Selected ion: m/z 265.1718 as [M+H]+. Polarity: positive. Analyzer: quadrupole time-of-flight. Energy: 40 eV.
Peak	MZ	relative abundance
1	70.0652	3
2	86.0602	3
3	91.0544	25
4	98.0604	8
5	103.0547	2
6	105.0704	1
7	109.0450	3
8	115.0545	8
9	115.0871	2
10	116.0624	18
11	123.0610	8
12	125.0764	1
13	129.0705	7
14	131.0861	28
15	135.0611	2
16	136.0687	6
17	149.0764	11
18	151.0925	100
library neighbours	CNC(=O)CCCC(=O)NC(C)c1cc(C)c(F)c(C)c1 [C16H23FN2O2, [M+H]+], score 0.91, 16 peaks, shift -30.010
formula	C15H21FN2O
fragments	151.0925 C10H12F+, 149.0764 C10H10F+, 131.0861 C10H11+, 123.0610 C8H8F+, 116.0624 C9H8+, 115.0545 C9H7+, 98.0604 C5H8NO+, 91.0544 C7H7+
diagnostic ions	109.0450 = fluorobenzyl; 91.0544 = benzyl/tropylium; 70.0652 = pyrrolinium (proline/pyrrolidine immonium)
smiles	Cc1cc(C(C)NC(=O)C2CCNC2)cc(C)c1F
